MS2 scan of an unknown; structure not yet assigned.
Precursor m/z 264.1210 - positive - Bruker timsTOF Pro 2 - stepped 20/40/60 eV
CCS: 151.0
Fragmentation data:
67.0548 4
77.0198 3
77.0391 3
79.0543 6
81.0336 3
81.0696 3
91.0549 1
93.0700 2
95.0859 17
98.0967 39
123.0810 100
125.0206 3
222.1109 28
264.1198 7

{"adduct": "[M+H-H2O]+", "formula": "C12H18F3NO3", "smiles": "O=C(O)CC1(NC(=O)CCC(F)(F)F)CCCCC1"}
